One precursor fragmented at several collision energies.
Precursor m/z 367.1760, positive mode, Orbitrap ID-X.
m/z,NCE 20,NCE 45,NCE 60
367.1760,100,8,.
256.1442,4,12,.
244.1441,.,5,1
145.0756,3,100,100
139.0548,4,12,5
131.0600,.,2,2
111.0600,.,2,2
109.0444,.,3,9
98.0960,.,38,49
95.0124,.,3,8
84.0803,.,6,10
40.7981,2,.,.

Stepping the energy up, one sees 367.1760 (C20H23N4O3+) lose its lead to 145.0756 (C9H9N2+).
Question: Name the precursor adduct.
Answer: [M+H]+
Question: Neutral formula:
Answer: C20H22N4O3
Question: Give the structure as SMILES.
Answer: O=C(NCc1nc2ccccc2n1CC(=O)N1CCCCC1)c1ccco1
